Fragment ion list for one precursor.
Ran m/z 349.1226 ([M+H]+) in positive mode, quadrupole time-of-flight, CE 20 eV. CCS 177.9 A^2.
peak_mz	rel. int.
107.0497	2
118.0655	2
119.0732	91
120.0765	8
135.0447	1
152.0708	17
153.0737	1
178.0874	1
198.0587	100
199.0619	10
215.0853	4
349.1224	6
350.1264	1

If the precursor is [M+H]+, then M = 349.1226 - 1.0073 = 348.1153 Da.
A 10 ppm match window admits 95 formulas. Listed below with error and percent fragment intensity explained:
C15H14F2N6O2 +2.0 ppm, 99%
C17H20N2O4S +2.7 ppm, 98%
C13H20N2O9 -4.5 ppm, 99%
Coverage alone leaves C17H20N2O4S and C13H20N2O9 tied. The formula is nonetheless C17H20N2O4S (+2.7 ppm, RDBE 9).
The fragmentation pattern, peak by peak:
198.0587 C9H12NO2S+, loss of C8H9NO2
152.0708 C8H10NO2+, loss of C9H11NO2S
119.0732 C8H9N+, loss of C9H12NO4S
What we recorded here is 2-(2-hydroxyphenyl)-N-[1-(2-methanesulfonamidophenyl)ethyl]acetamide, with formula C17H20N2O4S and SMILES CC(NC(=O)Cc1ccccc1O)c1ccccc1NS(C)(=O)=O.
